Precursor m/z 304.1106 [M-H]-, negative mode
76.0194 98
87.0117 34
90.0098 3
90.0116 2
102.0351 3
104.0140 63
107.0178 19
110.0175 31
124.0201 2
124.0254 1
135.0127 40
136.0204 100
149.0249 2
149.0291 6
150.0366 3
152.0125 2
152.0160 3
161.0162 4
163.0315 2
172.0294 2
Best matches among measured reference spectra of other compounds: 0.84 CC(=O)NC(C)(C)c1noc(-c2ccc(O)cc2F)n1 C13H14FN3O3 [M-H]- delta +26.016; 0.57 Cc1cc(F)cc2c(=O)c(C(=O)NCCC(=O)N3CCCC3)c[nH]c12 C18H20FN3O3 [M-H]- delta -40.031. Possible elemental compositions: C16H20NO3P (-0.7 ppm), C15H16FN3O3 (+1.0 ppm), C12H21Cl2N5 (+1.6 ppm), C15H19ClF3N (+6.8 ppm); 41 CHNOPSFCl formulas within 10 ppm. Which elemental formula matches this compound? C15H16FN3O3. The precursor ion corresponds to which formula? C15H15FN3O3-. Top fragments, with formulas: 161.0162 C8H2FN2O-. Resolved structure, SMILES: O=C(Cc1noc(-c2ccc(O)cc2F)n1)NC1CCCC1. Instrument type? Bruker timsTOF Pro 2. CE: 60 eV. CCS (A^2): 172.7.
